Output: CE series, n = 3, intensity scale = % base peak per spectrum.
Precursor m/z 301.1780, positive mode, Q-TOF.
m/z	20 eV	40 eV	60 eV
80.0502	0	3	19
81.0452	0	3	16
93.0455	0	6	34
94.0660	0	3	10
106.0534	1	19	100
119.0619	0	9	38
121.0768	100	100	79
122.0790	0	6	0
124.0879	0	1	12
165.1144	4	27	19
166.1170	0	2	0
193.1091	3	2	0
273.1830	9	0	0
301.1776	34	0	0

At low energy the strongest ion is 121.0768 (C7H9N2+), but at high energy 106.0534 (C6H6N2+) outgrows it.
Adduct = [M+H]+
Fragments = 165.1144 C8H13N4+, 124.0879 C6H10N3+, 121.0768 C7H9N2+, 119.0619 C7H7N2+, 106.0534 C6H6N2+, 93.0455 C5H5N2+, 81.0452 C4H5N2+, 80.0502 C5H6N+
Formula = C15H20N6O
Smiles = Cn1cc(N2CCN(Cc3nccn3C3CC3)CC2=O)cn1
